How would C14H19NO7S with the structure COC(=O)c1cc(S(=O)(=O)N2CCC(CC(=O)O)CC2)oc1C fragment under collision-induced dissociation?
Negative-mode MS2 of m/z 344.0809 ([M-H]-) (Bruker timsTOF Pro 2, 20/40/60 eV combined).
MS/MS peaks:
- Abundant [> 30 %]: 142.0874 344.0815 220.0647 218.0127 156.1024
- Less abundant [5–30 %]: 139.0403 300.0911 124.0768 77.9664
- Low abundance [≤ 5 %]: 65.0031 94.9822
